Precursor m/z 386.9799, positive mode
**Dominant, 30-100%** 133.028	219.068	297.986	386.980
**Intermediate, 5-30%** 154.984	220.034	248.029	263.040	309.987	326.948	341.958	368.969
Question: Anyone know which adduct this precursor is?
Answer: [M+H]+
Question: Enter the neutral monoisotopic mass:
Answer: 385.9725
Question: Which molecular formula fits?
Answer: C17H11BrN2O2S
Question: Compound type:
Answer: Benzofuranones
Question: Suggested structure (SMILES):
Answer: c1(-c2cccc(Br)c2)csc(NC2OC(=O)c3ccccc32)n1
Question: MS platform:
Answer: Orbitrap ID-X
Question: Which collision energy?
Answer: stepped or merged NCE 20/45/60
